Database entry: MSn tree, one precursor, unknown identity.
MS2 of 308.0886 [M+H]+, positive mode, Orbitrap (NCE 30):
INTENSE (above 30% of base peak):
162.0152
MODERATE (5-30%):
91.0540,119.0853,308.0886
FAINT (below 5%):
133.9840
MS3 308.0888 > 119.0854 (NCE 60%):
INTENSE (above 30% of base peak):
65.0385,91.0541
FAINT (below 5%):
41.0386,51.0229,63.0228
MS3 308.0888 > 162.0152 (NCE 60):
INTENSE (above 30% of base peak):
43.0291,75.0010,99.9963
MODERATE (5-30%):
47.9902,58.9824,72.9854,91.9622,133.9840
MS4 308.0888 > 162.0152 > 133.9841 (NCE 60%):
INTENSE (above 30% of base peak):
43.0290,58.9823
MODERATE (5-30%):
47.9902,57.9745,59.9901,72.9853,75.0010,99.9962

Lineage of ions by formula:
C14H18N3OS2+ -(C5H7N3OS2)-> C9H11+
C14H18N3OS2+ -(C10H10O)-> C4H8N3S2+ -(C2H4)-> C2H4N3S2+
Formula: C14H17N3OS2. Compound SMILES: CCSc1nnc(NC(=O)C(CC)c2ccccc2)s1.
